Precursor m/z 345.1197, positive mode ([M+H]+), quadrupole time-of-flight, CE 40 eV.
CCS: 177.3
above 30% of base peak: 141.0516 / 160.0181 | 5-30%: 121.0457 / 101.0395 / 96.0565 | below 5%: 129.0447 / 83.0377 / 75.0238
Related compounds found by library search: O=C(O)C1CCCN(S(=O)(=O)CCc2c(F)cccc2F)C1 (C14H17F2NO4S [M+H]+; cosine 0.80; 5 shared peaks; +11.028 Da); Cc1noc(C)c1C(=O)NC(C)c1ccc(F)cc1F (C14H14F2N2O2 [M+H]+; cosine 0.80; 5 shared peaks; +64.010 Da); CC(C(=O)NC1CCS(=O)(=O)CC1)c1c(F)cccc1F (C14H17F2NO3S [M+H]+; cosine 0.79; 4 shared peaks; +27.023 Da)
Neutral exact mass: 344.1119
Candidate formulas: C14H18F2N4O2S (+1.7 ppm), C7H18F5N6O2P (-7.2 ppm), C12H17F5N4S (+8.8 ppm); 83 CHNOPSFCl formulas within 10 ppm
Write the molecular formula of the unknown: C14H18F2N4O2S
Which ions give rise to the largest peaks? 141.0516 C8H7F2+
Canonical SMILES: C(C)(c1ccc(F)cc1F)n1cc(CCS(=O)(=O)N(C)C)nn1
Common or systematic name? 2-{1-[(1S)-1-(2,4-difluorophenyl)ethyl]-1H-1,2,3-triazol-4-yl}-N,N-dimethylethane-1-sulfonamide
